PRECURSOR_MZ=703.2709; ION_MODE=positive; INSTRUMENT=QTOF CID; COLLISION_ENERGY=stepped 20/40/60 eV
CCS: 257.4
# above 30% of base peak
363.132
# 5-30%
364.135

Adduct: [2M+Na]+
Formula: C19H20N2O4
Rdbe: 11
